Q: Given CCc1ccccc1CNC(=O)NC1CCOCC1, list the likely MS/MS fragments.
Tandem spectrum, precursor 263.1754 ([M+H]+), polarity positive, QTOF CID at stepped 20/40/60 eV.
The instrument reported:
102.0923	100 = C5H12NO+
119.0866	49 = C9H11+
91.0555	32 = C7H7+
85.0662	27 = C5H9O+
117.0710	18 = C9H9+
103.0554	8 = C8H7+
104.0630	7 = C8H8+
115.0556	7 = C9H7+
77.0401	6 = C6H5+
263.1762	4 = C15H23N2O2+
93.0710	3 = C7H9+
